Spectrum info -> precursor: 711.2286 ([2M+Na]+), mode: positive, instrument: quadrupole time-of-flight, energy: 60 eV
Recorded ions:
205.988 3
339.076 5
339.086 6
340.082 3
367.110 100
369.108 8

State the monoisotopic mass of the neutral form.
344.1195
Top-ranked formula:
C18H20N2O3S
Which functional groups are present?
amide, sulfone, benzene ring, pyridine
Annotated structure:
N(CC1(c2ccccc2)CCC1)C(=O)CS(=O)(=O)c1ccccn1
